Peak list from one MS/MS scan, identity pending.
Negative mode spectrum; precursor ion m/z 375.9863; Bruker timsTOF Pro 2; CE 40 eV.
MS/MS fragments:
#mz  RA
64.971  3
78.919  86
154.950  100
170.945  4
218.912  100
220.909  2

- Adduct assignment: [M-H]-
- Best-fit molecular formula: C13H16BrNO5S
- Structure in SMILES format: COCC1(C(=O)O)CCCN1S(=O)(=O)c1ccc(Br)cc1
